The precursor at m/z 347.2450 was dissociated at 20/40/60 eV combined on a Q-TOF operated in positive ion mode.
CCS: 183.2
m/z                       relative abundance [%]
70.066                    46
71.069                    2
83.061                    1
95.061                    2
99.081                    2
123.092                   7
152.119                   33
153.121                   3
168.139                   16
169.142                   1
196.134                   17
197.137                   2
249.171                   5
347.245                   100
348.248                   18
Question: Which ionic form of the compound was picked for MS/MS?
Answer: [M+H]+
Question: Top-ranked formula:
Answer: C19H30N4O2
Question: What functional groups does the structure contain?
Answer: amide, pyrrolidine, imidazole
Question: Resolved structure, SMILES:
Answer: Cn1ccnc1C1CCN(C(=O)C2CCCN2C(=O)CC(C)(C)C)C1
